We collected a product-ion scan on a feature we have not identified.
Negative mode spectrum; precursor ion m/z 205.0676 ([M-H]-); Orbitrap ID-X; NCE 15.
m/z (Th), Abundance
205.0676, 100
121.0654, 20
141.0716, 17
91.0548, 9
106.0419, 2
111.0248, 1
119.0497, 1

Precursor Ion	C9H11F2O3-
Fragments	141.0716 C8H10FO-, 121.0654 C8H9O-, 91.0548 C7H7-
Formula	C9H12F2O3
Smiles	O=C(O)C1(C2CCOCC2)CC1(F)F
